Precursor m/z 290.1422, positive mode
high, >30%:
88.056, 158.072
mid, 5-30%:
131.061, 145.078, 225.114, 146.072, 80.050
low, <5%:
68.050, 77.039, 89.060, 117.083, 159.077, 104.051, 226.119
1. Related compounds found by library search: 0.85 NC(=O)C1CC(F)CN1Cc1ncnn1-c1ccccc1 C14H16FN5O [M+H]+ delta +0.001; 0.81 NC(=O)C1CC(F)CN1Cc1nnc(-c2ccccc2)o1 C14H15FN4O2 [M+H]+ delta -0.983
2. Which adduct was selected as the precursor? [M+H]+
3. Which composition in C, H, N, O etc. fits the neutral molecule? C14H16FN5O
4. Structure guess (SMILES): NC(=O)C1CC(F)CN1Cc1nncn1-c1ccccc1
5. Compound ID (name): (2S,4R)-4-fluoro-1-[(4-phenyl-4H-1,2,4-triazol-3-yl)methyl]pyrrolidine-2-carboxamide
6. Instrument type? Bruker timsTOF Pro 2
7. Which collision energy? 40 eV
8. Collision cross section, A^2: 164.3
